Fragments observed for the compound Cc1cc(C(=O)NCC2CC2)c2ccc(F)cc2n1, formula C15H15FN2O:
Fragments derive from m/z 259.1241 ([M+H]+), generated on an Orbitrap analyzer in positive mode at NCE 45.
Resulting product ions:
S over 30%	161.063 [C10H8FN+]; 162.071 [C10H9FN+]; 205.077 [C11H10FN2O+]
M 5 to 30%	177.082 [C10H10FN2+]; 178.066; 204.118; 231.129 [C14H16FN2+]; 259.124 [C15H16FN2O+]
